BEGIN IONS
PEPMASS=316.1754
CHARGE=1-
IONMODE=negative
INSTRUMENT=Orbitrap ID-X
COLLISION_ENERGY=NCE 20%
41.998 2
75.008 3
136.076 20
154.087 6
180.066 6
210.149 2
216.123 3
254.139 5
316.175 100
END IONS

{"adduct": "[M-H]-", "formula": "C15H27NO6", "groups": "carboxylic acid, methoxy, carbamate, pyrrolidine", "name": "Monomethyl auristatin E intermediate-2", "smiles": "COCOC(C(C)C(=O)O)C1CCCN1C(=O)OC(C)(C)C"}
